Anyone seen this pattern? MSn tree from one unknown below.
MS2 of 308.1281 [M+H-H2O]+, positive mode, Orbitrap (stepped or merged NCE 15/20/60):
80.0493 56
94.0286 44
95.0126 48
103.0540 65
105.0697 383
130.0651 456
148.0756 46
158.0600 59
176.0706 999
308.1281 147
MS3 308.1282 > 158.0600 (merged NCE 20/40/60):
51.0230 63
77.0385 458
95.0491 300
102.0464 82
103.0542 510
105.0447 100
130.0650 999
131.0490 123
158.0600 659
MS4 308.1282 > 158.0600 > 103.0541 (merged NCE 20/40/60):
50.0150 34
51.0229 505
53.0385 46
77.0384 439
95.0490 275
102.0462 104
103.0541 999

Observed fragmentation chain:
C19H18NO3+ -(C9H10O2)-> C10H8NO+ -(C2HNO)-> C8H7+
{"formula": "C19H19NO4", "smiles": "Cc1cccc(CC(=O)NCC(O)c2ccc(-c3ccco3)o2)c1"}
